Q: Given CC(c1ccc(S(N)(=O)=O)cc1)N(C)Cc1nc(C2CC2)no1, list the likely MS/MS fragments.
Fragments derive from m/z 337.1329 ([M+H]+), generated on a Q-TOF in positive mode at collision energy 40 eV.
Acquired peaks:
77.039 4
79.981 4
91.055 4
93.070 4
103.055 23
104.062 14
105.070 11
106.066 2
111.056 5
120.081 92
121.065 40
167.018 5
184.043 100
